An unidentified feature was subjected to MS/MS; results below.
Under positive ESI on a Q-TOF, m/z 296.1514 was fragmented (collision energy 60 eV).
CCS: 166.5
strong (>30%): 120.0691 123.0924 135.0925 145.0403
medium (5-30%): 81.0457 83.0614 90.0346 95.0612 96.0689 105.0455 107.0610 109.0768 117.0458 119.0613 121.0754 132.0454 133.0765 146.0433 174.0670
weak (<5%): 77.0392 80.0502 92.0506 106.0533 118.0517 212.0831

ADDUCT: [M+H]+
FORMULA: C16H17N5O
NAME: 2-[3-(1-methyl-1H-imidazol-2-yl)pyrrolidin-1-yl]-3,4-dihydroquinazolin-4-one
SMILES: c1cccc2c(=O)[nH]c(N3CCC(c4nccn4C)C3)nc12
